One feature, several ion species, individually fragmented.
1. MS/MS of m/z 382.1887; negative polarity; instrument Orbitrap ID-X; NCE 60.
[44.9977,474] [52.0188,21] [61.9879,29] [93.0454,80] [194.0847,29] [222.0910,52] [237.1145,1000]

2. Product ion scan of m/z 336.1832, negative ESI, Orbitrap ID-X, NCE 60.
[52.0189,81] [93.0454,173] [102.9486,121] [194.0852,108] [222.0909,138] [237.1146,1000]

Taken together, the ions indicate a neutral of 337.1905 from 382.1887 as [M+HCOO]-; 337.1905 from 336.1832 as [M-H]-.
Q: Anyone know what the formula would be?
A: C19H23N5O
Q: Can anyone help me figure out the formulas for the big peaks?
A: from the [M+HCOO]- precursor, 237.1145 C14H13N4-; 222.0910 C13H10N4-
Q: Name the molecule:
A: N-BUTYL-2-{5,7-DIMETHYL-2-PHENYL-[1,2,4]TRIAZOLO[1,5-A]PYRIMIDIN-6-YL}ACETAMIDE
Q: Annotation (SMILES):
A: CCCCNC(=O)Cc1c(C)nc2nc(-c3ccccc3)nn2c1C
